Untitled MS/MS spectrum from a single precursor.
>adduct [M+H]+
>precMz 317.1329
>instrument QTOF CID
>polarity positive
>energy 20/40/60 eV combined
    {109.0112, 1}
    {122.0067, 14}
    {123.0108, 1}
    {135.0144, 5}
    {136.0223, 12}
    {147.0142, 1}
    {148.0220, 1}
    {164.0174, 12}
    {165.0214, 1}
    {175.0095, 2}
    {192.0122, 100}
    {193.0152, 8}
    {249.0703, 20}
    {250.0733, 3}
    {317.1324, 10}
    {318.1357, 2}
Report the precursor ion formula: C17H21N2O2S+. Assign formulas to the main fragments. 249.0703 C12H13N2O2S+; 192.0122 C9H6NO2S+; 164.0174 C8H6NOS+; 136.0223 C7H6NS+; 122.0067 C6H4NS+. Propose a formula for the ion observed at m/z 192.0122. C9H6NO2S+. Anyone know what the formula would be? C17H20N2O2S. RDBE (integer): 9. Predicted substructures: amide; lactam; thioether; benzene ring. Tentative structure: CC(C1CC1)N(C(=O)c1ccc2c(c1)SCC(=O)N2)C1CC1.
